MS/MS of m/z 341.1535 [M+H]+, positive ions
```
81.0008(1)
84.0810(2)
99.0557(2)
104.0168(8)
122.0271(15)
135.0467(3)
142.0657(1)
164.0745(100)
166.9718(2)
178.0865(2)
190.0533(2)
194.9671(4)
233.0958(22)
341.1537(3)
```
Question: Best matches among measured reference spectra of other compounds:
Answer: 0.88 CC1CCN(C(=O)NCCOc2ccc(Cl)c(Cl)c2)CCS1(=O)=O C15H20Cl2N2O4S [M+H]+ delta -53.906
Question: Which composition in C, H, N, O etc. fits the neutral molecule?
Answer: C16H24N2O4S
Question: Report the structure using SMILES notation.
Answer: Cc1cccc(OCCNC(=O)N2CCC(C)S(=O)(=O)CC2)c1
Question: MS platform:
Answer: Bruker timsTOF Pro 2
Question: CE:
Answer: stepped 20/40/60 eV
Question: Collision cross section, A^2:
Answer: 180.4
